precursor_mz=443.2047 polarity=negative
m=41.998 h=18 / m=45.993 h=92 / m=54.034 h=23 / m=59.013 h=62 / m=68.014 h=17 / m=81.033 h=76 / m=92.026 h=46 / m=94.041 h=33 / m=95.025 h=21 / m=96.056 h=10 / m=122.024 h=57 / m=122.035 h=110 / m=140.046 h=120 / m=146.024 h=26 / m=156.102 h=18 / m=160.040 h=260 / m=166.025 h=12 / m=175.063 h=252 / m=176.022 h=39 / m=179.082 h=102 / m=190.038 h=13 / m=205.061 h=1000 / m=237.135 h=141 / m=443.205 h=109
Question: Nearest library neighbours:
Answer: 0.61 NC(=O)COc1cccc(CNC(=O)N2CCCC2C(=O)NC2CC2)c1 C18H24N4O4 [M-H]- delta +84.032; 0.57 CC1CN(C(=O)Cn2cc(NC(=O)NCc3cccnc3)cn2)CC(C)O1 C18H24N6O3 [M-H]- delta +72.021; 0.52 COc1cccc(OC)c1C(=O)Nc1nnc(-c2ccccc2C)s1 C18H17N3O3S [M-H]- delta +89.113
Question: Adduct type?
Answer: [M-H]-
Question: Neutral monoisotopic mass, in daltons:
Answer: 444.2121
Question: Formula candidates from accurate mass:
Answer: C21H28N6O5 (-0.3 ppm), C27H26F2N4 (-1.3 ppm), C17H35F2N4O3PS (-3.6 ppm), C24H27F3N4O (-3.9 ppm), C11H29ClF4N10O2 (+4.5 ppm); 74 CHNOPSFCl formulas within 5 ppm
Question: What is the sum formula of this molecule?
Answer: C21H28N6O5
Question: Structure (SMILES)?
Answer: CCC(NC(=O)Nc1cnn(CC(=O)N2CC(C)OC(C)C2)c1)c1cccc([N+](=O)[O-])c1
Question: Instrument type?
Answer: Orbitrap ID-X
Question: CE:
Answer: stepped or merged NCE 20/30/60
